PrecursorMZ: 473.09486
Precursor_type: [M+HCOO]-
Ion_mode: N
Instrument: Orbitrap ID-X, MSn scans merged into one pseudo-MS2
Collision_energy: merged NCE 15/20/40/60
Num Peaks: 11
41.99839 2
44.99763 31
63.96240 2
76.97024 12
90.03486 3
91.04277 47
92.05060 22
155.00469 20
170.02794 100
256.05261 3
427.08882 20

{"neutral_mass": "428.0961", "precursor_ion": "C23H22ClN2O5S-", "fragments": "427.08882 C22H20ClN2O3S-, 170.02794 C7H8NO2S-, 92.05060 C6H6N-, 91.04277 C6H5N-, 76.97024 CHO2S-", "neutral_losses": "CH2O2 (formic acid from the adduct) to 427.08882", "diagnostic_ions": "41.99839 = cyanate", "formula": "C22H21ClN2O3S", "rdbe": "13", "groups": "amide, aniline nitrogen, sulfonamide, benzene ring, aryl chloride", "smiles": "CS(=O)(=O)N(Cc1ccc(C(=O)NCc2ccccc2Cl)cc1)c1ccccc1"}
